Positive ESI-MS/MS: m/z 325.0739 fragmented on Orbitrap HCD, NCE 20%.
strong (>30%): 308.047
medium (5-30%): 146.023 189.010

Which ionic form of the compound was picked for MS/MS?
[M+H]+
Which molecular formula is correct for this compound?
C18H13ClN2O2
Deduce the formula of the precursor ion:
C18H14ClN2O2+
Which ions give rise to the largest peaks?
308.047 C18H11ClNO2+, 189.010 C11H6ClO+, 146.023 C8H4NO2+
Functional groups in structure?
amide, benzene ring, aryl chloride
Top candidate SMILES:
NC(=O)c1ccccc1NC(=O)c1cccc2c(Cl)cccc12
